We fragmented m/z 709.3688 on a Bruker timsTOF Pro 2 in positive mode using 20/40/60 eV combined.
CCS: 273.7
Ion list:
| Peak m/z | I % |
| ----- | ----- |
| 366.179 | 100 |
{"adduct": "[2M+Na]+", "neutral_mass": "343.1896", "formula": "C19H25N3O3", "fragments": "366.179 C19H25N3NaO3+"}
